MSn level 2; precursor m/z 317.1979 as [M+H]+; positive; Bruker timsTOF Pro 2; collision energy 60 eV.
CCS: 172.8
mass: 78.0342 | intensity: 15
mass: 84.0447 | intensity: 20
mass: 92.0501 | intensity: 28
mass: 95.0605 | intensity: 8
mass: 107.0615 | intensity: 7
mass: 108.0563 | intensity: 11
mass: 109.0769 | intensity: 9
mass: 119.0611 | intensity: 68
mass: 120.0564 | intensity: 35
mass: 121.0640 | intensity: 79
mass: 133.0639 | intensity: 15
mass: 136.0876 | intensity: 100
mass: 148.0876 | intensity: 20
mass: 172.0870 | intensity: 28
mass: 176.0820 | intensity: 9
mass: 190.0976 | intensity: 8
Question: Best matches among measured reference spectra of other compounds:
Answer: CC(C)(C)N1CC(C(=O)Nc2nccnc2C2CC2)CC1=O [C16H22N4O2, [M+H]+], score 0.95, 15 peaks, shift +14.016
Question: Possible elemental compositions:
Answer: C12H27F3N4S (-0.7 ppm), C9H26ClFN8O (+1.3 ppm), C14H25FN4O3 (-1.4 ppm), C17H24N4O2 (+2.2 ppm); 18 CHNOPSFCl formulas within 10 ppm
Question: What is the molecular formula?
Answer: C17H24N4O2
Question: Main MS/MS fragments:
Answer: 136.0876 C7H10N3+, 121.0640 C8H9O+, 119.0611 C7H7N2+
Question: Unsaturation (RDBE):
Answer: 8
Question: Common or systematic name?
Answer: N-(3-cyclopropylpyrazin-2-yl)-5-oxo-1-(pentan-3-yl)pyrrolidine-3-carboxamide
Question: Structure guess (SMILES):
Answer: CCC(CC)N1CC(C(=O)Nc2nccnc2C2CC2)CC1=O
